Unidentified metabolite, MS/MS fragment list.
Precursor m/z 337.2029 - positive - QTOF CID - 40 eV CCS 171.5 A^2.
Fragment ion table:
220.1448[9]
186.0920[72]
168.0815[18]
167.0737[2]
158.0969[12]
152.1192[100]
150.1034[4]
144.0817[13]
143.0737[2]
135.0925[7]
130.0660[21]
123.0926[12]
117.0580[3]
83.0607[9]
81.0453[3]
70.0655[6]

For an [M+H]+ ion, the uncharged species has mass 337.2029 - 1.0073 = 336.1956 Da.
Formula: C20H24N4O, +1.8 ppm, RDBE 11 (one of 26 candidates at 10 ppm).
Candidate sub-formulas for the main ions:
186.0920 C12H12NO+, loss of C8H13N3
168.0815 C12H10N+, loss of C8H15N3O
158.0969 C11H12N+, loss of C9H13N3O
152.1192 C8H14N3+, loss of C12H11NO
144.0817 C10H10N+, loss of C10H15N3O
130.0660 C9H8N+, loss of C11H17N3O; indolylmethyl (quinolinium)
123.0926 C7H11N2+, loss of C13H14N2O
Formula C20H24N4O - structure C1CCN(C(=O)CCCc2c[nH]c3ccccc23)CC1c1ccn[nH]1.
